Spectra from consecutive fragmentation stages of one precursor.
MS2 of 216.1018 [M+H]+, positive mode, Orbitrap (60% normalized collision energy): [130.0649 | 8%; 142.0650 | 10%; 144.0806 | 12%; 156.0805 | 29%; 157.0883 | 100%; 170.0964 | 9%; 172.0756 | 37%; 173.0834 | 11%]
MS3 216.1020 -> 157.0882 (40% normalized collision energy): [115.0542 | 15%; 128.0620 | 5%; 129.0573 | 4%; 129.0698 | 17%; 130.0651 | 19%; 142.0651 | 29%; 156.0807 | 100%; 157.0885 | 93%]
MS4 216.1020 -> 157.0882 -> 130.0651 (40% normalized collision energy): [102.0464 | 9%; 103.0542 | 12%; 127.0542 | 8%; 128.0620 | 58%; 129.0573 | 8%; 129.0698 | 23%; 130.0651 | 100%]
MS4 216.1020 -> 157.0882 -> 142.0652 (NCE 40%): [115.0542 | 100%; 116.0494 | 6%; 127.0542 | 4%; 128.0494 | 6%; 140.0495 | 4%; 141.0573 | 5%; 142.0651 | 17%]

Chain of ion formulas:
C13H14NO2+ -(C2H3O2)-> C11H11N+ -(C2H3)-> C9H8N+
C13H14NO2+ -(C2H3O2)-> C11H11N+ -(CH3)-> C10H8N+
1. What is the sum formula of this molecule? C13H13NO2
2. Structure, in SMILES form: CCc1c(C)nc2ccccc2c1C(=O)O
